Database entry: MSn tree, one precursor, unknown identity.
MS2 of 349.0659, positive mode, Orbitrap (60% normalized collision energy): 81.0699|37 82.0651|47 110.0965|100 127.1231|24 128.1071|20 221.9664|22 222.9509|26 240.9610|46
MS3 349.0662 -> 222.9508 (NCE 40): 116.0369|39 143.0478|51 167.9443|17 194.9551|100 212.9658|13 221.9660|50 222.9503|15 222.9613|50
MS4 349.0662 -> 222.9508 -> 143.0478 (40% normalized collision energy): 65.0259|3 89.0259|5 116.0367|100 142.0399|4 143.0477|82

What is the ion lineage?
C15H18BrN4O+ -(C7H14N2)-> C8H4BrN2O+
1. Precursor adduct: [M+H]+
2. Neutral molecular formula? C15H17BrN4O
3. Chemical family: Benzoic acids and derivatives
4. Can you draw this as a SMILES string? O=C(NC1CN2CCC1CC2)c1cc(Br)cc2[nH]cnc12
